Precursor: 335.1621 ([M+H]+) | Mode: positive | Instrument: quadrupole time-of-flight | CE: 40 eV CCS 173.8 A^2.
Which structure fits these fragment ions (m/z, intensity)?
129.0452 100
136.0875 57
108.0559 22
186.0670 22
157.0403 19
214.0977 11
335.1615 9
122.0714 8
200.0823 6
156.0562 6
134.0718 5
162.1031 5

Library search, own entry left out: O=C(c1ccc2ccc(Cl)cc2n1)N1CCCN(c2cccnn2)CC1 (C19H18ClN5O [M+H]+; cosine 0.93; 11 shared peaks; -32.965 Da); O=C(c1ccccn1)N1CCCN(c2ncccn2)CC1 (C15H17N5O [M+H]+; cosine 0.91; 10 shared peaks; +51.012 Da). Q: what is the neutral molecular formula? C18H18N6O. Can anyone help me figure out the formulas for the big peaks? 214.0977 C12H12N3O+; 200.0823 C11H10N3O+; 186.0670 C10H8N3O+; 157.0403 C9H5N2O+; 136.0875 C7H10N3+; 129.0452 C8H5N2+; 122.0714 C6H8N3+; 108.0559 C5H6N3+. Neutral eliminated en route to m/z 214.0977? C6H7N3. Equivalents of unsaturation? 13. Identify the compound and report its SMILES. O=C(c1cnc2ccccc2n1)N1CCCN(c2cccnn2)CC1.
